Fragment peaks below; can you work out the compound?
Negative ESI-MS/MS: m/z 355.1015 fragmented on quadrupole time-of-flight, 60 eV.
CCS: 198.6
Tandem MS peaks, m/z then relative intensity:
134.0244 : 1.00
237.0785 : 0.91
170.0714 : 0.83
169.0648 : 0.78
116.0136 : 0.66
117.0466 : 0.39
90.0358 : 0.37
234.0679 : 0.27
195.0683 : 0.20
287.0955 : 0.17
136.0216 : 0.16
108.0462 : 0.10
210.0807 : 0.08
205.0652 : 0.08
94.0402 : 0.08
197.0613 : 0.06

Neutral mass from [M-H]-: 355.1015 + 1.0073 = 356.1088 Da.
Mass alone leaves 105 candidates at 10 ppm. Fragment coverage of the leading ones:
C18H14F2N4O2 +0.8 ppm, 100%
C11H14F2N10S -1.1 ppm, 100%
C13H15ClF2N8 +3.2 ppm, 100%
Peak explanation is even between C18H14F2N4O2 and C11H14F2N10S. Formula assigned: C18H14F2N4O2 (+0.8 ppm, RDBE 13).
Key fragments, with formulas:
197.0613 C13H9O2-, loss of C5H4F2N4
170.0714 C10H8N3-, loss of C8H5F2NO2
134.0244 C7H4NO2-, loss of C11H9F2N3
116.0136 C7H2NO-, loss of C11H11F2N3O
94.0402 C4H4N3-, loss of C14H9F2NO2
Product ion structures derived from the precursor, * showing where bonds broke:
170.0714 *c1ccc(Nc2ncccn2)cc1
134.0244 *Oc1cccc(NC(*)=O)c1
94.0402 *Nc1ncccn1
ID: O=C(Nc1cccc(OC(F)F)c1)c1ccc(Nc2ncccn2)cc1  FORMULA: C18H14F2N4O2
